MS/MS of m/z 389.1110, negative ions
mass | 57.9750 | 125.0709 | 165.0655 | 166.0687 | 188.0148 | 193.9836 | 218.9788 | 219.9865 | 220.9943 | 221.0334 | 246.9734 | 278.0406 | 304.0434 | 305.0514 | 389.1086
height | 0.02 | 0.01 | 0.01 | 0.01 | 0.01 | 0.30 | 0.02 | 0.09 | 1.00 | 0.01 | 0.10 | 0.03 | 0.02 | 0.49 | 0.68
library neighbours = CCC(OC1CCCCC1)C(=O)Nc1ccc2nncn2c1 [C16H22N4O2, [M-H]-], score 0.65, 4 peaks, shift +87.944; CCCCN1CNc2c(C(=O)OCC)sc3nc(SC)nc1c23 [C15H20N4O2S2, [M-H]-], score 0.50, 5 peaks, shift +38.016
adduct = [M-H]-
neutral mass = 390.1184
formula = C18H22N4O2S2
smiles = CC(C)CC(=O)Nc1nc2cc3sc(NC(=O)CC(C)C)nc3cc2s1
instrument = Orbitrap ID-X
collision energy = merged NCE 20/45/60
